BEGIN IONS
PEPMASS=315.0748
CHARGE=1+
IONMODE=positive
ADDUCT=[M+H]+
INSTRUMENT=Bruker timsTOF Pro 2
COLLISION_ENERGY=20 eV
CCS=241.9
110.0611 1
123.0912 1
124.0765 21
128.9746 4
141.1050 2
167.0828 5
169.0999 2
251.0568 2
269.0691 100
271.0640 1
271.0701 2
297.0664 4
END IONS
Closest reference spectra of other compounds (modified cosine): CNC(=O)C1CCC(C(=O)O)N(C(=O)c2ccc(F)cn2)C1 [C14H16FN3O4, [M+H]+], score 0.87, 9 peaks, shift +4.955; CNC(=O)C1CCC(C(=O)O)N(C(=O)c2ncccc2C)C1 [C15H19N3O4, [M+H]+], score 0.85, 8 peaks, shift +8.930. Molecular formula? C13H15ClN2O5. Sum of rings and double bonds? 7. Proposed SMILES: CNC(=O)C1CCC(C(=O)O)N(C(=O)c2ccc(Cl)o2)C1.
